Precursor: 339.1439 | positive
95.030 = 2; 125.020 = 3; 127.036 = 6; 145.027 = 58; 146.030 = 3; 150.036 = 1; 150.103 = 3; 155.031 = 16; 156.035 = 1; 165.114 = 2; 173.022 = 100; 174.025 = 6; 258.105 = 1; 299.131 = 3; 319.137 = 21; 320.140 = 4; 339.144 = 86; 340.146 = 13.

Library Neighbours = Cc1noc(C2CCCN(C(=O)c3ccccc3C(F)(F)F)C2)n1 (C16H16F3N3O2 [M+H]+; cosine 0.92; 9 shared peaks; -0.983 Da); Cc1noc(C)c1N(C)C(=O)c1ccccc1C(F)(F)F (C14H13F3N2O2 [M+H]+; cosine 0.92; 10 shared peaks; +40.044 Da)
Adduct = [M+H]+
Formula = C16H17F3N4O
Fragments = 319.137 C16H17F2N4O+; 299.131 C16H16FN4O+; 173.022 C8H4F3O+; 155.031 C8H5F2O+; 145.027 C7H4F3+; 127.036 C7H5F2+
Neutral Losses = FH (hydrogen fluoride) to 319.137
Rdbe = 9
Smiles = Cc1nc(C2CCCN(C(=O)c3ccc(F)c(C(F)F)c3)C2)n[nH]1
Instrument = Bruker timsTOF Pro 2
Collision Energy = 20/40/60 eV combined
